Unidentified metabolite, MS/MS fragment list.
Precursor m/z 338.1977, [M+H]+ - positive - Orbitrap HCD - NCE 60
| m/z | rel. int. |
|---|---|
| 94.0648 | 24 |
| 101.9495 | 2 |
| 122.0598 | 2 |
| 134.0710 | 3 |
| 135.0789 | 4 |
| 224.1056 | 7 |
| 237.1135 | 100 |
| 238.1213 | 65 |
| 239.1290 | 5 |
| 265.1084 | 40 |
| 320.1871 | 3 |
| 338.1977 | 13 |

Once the [M+H]+ adduct is accounted for, M = 338.1977 - 1.0073 = 337.1904 Da.
For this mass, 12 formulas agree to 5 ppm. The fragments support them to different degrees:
C19H23N5O +0.5 ppm, 99%
C11H24F5N5O +1.0 ppm, 56%
C15H28FNO6 +1.1 ppm, 87%
C14H23F4N5 +4.3 ppm, 39%
On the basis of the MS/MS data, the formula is C19H23N5O (+0.5 ppm; 11 rings and double bonds).
Taking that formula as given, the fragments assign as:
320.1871 C19H22N5+, loss of water (H2O)
265.1084 C15H13N4O+, loss of C4H11N
239.1290 C14H15N4+, loss of C5H9NO
237.1135 C14H13N4+, loss of C5H11NO
94.0648 C6H8N+, loss of C13H16N4O
Candidate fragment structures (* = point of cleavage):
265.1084 *C(=O)Cc1c(C)nc2nc(-c3ccccc3)nn2c1C
239.1290 *Cc1c(C)nc2nc(-c3ccccc3)nn2c1C
237.1135 *Cc1c(C)nc2nc(-c3ccccc3)nn2c1C
Result: N-BUTYL-2-{5,7-DIMETHYL-2-PHENYL-[1,2,4]TRIAZOLO[1,5-A]PYRIMIDIN-6-YL}ACETAMIDE | C19H23N5O | c12nc(-c3ccccc3)nn1c(C)c(CC(=O)NCCCC)c(C)n2
